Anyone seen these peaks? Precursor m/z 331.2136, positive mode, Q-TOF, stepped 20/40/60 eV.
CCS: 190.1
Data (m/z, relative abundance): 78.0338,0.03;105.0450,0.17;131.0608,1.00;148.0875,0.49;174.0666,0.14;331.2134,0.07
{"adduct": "[M+H]+", "formula": "C18H26N4O2", "smiles": "CC(C)OC1CC(NC(=O)NCc2cn3ccccc3n2)C1(C)C"}
